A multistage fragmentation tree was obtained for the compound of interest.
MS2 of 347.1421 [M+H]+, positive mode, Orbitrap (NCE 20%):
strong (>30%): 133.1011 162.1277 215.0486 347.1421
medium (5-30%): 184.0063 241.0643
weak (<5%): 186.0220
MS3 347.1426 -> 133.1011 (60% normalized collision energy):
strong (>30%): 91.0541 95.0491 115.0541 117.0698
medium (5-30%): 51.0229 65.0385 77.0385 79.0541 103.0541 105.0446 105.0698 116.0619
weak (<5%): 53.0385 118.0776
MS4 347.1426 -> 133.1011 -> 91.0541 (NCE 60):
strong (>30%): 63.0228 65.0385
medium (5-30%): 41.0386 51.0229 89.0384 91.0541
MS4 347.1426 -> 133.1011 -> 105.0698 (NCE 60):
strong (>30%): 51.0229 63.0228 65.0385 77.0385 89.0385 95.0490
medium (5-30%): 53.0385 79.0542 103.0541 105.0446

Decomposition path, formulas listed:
C18H23N2O3S+ -(C8H10N2O3S)-> C10H13+ -(C3H6)-> C7H7+
C18H23N2O3S+ -(C8H10N2O3S)-> C10H13+ -(C2H4)-> C8H9+
Q: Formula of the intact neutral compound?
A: C18H22N2O3S
Q: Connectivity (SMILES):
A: Cc1ccc(C)c(C(C)N(C)C(=O)c2ccc(S(C)(=O)=O)nc2)c1
